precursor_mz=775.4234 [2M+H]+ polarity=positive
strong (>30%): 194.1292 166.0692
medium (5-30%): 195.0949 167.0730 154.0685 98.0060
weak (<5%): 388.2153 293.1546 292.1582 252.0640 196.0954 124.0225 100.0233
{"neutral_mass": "387.2093", "formula": "C20H29N5OS", "precursor_ion": "C40H59N10O2S2+", "fragments": "195.0949 C10H15N2S+, 194.1292 C10H16N3O+, 166.0692 C9H12NS+", "rdbe": "9", "smiles": "Cc1c(C2C(CNCc3cnc(C4CCCC4)s3)CC(=O)N2C)cnn1C", "instrument": "Bruker timsTOF Pro 2", "collision_energy": "60 eV", "ccs": "284.1"}
